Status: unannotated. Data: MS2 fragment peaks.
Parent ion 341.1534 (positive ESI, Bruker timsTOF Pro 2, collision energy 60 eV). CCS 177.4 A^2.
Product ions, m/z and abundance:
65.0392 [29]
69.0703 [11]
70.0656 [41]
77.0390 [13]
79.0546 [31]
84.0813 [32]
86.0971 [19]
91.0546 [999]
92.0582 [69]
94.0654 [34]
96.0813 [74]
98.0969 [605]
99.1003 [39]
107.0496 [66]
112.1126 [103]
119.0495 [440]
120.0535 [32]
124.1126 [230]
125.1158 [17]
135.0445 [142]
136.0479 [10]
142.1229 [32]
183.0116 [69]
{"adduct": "[M+H]+", "formula": "C16H24N2O4S", "rdbe": "6", "smiles": "c12c(cccc1S(=O)(=O)NCC(O)CN1CCCCC1)CCO2", "name": "N-[(2S)-2-hydroxy-3-(piperidin-1-yl)propyl]-2,3-dihydro-1-benzofuran-7-sulfonamide"}
